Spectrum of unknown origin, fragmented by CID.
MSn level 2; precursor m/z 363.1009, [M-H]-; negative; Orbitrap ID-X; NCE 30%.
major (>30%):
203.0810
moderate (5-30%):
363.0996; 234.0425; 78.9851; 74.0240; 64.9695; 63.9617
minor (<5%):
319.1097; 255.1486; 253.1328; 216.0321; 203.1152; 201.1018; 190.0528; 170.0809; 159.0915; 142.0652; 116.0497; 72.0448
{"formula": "C17H20N2O5S", "smiles": "O=C(CC1CCS(=O)(=O)C1)NC(Cc1c[nH]c2ccccc12)C(=O)O"}
